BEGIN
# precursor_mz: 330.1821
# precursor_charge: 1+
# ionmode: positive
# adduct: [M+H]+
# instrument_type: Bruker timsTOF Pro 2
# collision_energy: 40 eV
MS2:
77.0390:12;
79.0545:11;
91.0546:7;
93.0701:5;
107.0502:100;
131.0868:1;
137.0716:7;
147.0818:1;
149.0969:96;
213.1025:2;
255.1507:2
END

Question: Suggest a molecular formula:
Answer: C18H23N3O3
Question: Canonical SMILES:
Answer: CCCOc1cccc(CNC(=O)Cn2cc3c(n2)CCOC3)c1
